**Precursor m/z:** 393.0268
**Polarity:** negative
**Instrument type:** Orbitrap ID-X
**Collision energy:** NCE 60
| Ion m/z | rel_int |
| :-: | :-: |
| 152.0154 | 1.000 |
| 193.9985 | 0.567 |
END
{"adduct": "[M+HCOO]-", "formula": "C14H9ClF4N2O2", "fragments": "193.9985 C7H4ClF3N-; 152.0154 C7H3FNO2-", "smiles": "FC(F)(F)c1cc(NC(=O)Nc2ccc(O)cc2F)ccc1Cl"}
